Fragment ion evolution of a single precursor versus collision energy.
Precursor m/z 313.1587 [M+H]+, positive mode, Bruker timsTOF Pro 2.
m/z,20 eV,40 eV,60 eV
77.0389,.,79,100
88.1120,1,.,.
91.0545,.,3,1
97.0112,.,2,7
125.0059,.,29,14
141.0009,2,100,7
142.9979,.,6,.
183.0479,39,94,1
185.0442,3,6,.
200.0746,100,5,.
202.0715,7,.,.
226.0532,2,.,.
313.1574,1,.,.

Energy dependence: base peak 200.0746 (C9H14NO2S+) at low CE -> 77.0389 (C6H5+) at high CE.
- Give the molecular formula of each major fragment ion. 200.0746 C9H14NO2S+, 183.0479 C9H11O2S+, 141.0009 C6H5O2S+, 125.0059 C6H5OS+, 77.0389 C6H5+
- Which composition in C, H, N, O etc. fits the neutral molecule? C15H24N2O3S
- SMILES: CC(C)C(C)NC(=O)NCCCS(=O)(=O)c1ccccc1
